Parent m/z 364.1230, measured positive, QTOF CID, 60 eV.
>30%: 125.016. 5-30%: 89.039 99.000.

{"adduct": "[M+H]+", "candidate_formulas": "C18H19ClFN3O2 (+2.0 ppm), C12H18FN5O7 (-9.1 ppm), C14H15ClFN9 (+9.4 ppm); 95 CHNOPSFCl formulas within 10 ppm", "formula": "C18H19ClFN3O2", "name": "5-(2-{[(4-chlorophenyl)methyl](ethyl)amino}acetamido)-2-fluorobenzamide", "smiles": "CCN(CC(=O)Nc1ccc(F)c(C(N)=O)c1)Cc1ccc(Cl)cc1"}
